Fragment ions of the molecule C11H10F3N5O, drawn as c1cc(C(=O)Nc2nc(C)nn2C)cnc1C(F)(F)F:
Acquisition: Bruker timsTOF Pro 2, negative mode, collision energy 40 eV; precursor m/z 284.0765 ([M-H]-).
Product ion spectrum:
m/z	abundance	Annotation
146.023	100	C6H3F3N-
68.996	11	CF3-
76.020	8
137.047	3	C5H5N4O-
CCS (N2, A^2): 160.3
